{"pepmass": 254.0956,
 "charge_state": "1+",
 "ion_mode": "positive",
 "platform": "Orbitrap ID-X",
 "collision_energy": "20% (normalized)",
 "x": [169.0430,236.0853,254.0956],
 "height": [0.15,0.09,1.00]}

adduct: [M+H]+
formula: C11H15N3O2S
fragments: 236.0853 C11H14N3OS+
smiles: O=C(O)C1CCCN(c2nc(C3CC3)ns2)C1
